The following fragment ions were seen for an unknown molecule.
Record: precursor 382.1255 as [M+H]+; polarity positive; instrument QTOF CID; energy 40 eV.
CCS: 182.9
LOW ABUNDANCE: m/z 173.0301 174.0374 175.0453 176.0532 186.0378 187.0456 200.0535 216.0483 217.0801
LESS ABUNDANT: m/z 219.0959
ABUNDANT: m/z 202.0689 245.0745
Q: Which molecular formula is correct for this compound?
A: C17H23N3O3S2
Q: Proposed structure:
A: c1ccc2nc(C3CCN(C(=O)NC(C)CS(C)(=O)=O)CC3)sc2c1
